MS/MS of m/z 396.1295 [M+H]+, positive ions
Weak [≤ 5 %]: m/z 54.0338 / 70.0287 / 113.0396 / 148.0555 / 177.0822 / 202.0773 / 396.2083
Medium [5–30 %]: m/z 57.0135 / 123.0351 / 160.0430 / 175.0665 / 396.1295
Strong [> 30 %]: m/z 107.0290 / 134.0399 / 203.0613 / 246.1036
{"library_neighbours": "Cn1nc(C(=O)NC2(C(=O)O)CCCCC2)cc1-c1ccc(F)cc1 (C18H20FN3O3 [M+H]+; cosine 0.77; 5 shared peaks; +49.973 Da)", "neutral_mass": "395.1216", "formula": "C20H18FN5OS", "fragments": "246.1036 C13H13FN3O+; 203.0613 C11H8FN2O+; 202.0773 C11H9FN3+; 177.0822 C10H10FN2+; 175.0665 C10H8FN2+; 160.0430 C9H5FN2+; 70.0287 C3H4NO+; 54.0338 C3H4N+", "smiles": "Cn1nc(-c2ccc(F)cc2)cc1C(=O)NCCn1ccc(-c2ccsc2)n1", "instrument": "Orbitrap ID-X, MSn scans merged into one pseudo-MS2", "collision_energy": "merged NCE 20/30/40/60"}
